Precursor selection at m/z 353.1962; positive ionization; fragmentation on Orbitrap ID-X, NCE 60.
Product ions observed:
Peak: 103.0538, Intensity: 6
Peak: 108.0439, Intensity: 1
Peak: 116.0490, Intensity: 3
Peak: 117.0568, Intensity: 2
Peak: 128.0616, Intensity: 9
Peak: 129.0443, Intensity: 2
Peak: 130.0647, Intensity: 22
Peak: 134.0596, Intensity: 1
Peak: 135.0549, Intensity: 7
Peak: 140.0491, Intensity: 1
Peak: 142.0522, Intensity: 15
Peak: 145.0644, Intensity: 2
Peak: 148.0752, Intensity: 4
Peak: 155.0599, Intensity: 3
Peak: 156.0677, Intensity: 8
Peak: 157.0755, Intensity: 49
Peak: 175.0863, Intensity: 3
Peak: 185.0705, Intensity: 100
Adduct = [M+H]+
Formula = C20H24N4O2
Fragments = 185.0705 C11H9N2O+; 157.0755 C10H9N2+; 156.0677 C10H8N2+; 142.0522 C9H6N2+; 130.0647 C9H8N+
Groups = amide; benzene ring; piperidine; pyrazole
Smiles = Cc1cnn(-c2ccc(C(=O)N3CCC(NC(=O)C4CC4)CC3)cc2)c1
